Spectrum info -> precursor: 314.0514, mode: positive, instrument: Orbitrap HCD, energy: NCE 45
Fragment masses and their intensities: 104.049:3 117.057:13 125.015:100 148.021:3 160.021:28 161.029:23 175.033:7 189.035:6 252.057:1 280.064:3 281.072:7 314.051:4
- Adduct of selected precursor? [M+H]+
- Which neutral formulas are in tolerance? C16H12ClN3S (+0.2 ppm), C15H14Cl2FNO (+1.5 ppm), C8H7F4N5O4 (+2.3 ppm), C12H10F2N3O3P (+4.3 ppm); 30 CHNOPSFCl formulas within 5 ppm
- Determine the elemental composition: C16H12ClN3S
- What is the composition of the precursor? C16H13ClN3S+
- Formula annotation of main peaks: 189.035 C9H7N3S+; 125.015 C7H6Cl+
- Which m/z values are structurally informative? 125.015 = chlorobenzyl
- Structure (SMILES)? Clc1ccc(CSc2ccc(-c3ccccn3)nn2)cc1
